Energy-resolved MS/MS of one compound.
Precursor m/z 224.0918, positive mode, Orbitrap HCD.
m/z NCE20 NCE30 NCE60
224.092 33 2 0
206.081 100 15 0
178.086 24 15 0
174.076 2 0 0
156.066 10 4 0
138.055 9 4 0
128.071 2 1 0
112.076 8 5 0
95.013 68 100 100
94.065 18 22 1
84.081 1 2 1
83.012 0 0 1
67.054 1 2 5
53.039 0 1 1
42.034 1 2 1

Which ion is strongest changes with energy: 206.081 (C11H12NO3+) at the low end, 95.013 (C5H3O2+) at the high end.
Question: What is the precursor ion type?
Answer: [M+H]+
Question: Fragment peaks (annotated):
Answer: 206.081 C11H12NO3+; 178.086 C10H12NO2+; 95.013 C5H3O2+; 94.065 C6H8N+
Question: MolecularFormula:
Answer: C11H13NO4
Question: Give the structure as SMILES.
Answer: O=C(O)C1CCCN(C(=O)c2ccco2)C1
